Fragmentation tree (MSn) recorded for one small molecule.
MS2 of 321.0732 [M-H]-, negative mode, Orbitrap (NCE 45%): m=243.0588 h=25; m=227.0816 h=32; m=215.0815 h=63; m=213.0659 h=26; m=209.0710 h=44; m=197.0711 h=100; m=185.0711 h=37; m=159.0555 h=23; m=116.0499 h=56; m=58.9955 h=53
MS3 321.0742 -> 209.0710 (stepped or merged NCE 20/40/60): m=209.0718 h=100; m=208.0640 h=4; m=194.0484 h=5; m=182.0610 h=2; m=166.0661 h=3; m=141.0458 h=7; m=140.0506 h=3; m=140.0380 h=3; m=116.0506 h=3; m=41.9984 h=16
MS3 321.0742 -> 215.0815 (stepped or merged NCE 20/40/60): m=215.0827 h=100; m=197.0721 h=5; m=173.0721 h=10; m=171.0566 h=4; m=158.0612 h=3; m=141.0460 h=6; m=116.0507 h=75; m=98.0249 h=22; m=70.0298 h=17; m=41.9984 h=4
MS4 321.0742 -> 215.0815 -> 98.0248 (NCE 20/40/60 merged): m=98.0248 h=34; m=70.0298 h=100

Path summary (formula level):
C15H17N2O2S2- -(C2H8OS2)-> C13H9N2O-
C15H17N2O2S2- -(C3H6S2)-> C12H11N2O2- -(C8H7N)-> C4H4NO2-
- Assigned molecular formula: C15H18N2O2S2
- What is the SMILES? O=C(NCC1(O)CSCCSC1)c1cc2ccccc2[nH]1
